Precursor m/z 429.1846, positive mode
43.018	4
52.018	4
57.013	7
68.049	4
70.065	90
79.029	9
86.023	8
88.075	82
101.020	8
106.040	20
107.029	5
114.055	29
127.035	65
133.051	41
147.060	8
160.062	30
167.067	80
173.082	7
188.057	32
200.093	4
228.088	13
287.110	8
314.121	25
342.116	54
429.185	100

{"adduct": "[M+H]+", "formula": "C21H22F2N6O2", "fragments": "167.067 C10H9F2+, 88.075 C4H10NO+, 70.065 C4H8N+", "name": "Larotrectinib", "smiles": "O=C(Nc1cnn2ccc(N3CCCC3c3cc(F)ccc3F)nc12)N1CCC(O)C1", "instrument": "Orbitrap ID-X, MSn scans merged into one pseudo-MS2", "collision_energy": "merged NCE 20/40/45/60"}
